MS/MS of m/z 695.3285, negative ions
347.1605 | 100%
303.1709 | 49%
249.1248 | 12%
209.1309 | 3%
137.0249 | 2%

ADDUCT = [2M-H]-
NEUTRAL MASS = 348.1685
FORMULA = C18H24N2O5
NAME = 5-{[1-(1-cyclopentyl-5-oxopyrrolidin-3-yl)-N-methylformamido]methyl}-2-methylfuran-3-carboxylic acid
SMILES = OC(=O)c1cc(CN(C)C(=O)C2CC(=O)N(C3CCCC3)C2)oc1C
INSTRUMENT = Bruker timsTOF Pro 2
COLLISION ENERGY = 40 eV
CCS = 263.0
